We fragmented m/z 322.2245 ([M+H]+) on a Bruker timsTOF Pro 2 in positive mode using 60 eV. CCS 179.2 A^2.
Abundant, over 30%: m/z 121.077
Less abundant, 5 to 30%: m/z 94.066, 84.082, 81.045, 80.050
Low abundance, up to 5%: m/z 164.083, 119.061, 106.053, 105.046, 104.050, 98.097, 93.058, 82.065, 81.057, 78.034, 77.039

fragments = 121.077 C7H9N2+, 106.053 C6H6N2+, 104.050 C7H6N+, 94.066 C6H8N+, 84.082 C5H10N+, 81.057 C5H7N+, 81.045 C4H5N2+, 80.050 C5H6N+
formula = C16H27N5O2
rdbe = 6
smiles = C1CN(C(=O)NC2CCCn3nccc32)C(C)C1N(C)CCO
